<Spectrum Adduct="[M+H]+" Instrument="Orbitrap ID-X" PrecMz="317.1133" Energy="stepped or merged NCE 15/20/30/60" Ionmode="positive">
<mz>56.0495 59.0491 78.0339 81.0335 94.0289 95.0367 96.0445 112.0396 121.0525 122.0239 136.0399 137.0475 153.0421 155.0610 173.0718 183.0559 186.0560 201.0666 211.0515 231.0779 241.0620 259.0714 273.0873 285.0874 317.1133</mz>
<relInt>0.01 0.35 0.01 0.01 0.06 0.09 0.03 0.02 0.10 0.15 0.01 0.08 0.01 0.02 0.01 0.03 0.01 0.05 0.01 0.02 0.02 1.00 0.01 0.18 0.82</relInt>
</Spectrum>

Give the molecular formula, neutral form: C16H16N2O5
SMILES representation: COCCOc1cc(C(=O)Nc2ccc3c(c2)OCO3)ccn1
